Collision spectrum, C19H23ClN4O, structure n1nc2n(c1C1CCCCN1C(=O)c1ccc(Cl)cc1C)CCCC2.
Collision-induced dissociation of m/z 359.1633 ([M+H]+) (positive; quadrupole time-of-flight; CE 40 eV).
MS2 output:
abundant (>30%): 124.0876 [C6H10N3+], 153.0109 [C8H6ClO+]
less abundant (5-30%): 125.0161 [C7H6Cl+], 359.1643 [C19H24ClN4O+]
CCS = 188.5
